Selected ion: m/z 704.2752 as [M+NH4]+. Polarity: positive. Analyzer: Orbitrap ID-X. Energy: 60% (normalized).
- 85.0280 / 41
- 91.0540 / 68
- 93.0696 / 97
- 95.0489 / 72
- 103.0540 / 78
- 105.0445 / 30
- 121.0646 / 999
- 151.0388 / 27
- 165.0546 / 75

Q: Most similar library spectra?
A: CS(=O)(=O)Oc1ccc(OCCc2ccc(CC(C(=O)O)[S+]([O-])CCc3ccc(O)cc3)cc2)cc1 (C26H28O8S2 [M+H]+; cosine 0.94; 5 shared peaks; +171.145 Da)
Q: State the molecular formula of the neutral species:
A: C31H42O17
Q: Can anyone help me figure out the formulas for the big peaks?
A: 165.0546 C9H9O3+; 121.0646 C8H9O+; 103.0540 C8H7+; 95.0489 C6H7O+; 93.0696 C7H9+
Q: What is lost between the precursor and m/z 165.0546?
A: C22H37NO14
Q: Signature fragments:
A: 91.0540 = benzyl/tropylium
Q: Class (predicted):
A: Terpene glycosides
Q: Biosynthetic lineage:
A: Terpenoids; Monoterpenoids
Q: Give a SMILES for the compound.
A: CC=C1C(OC2OC(COC3OC(CO)C(O)C(O)C3O)C(O)C(O)C2O)OC=C(C(=O)OC)C1CC(=O)OCCc1ccc(O)cc1
Q: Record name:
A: Excelside b
